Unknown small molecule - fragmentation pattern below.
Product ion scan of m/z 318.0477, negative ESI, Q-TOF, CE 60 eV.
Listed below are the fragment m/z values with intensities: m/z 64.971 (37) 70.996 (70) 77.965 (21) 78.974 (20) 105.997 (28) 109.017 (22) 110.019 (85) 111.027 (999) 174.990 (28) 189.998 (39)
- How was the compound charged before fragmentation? [M-H]-
- Assigned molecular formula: C12H17NO5S2
- Deduced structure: Cc1cc(C)c(S(=O)(=O)N2CCOCC2CC(=O)O)s1
- What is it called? 2-{4-[(3,5-dimethylthiophen-2-yl)sulfonyl]morpholin-3-yl}acetic acid
